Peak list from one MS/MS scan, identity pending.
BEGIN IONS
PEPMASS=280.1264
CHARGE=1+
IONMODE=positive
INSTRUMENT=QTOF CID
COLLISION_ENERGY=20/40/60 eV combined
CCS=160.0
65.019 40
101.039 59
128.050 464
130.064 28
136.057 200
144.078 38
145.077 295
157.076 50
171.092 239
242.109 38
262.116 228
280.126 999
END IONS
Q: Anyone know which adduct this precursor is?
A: [M+H]+
Q: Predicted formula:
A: C14H15F2N3O
Q: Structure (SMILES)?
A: CC(F)(F)C(=O)NCCNc1ccc2ccccc2n1
